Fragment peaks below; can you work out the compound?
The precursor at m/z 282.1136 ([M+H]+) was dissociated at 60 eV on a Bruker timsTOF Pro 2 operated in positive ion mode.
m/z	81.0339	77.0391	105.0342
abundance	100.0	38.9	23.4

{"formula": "C17H15NO3", "smiles": "O=C(c1ccccc1)N(Cc1ccco1)Cc1ccco1"}
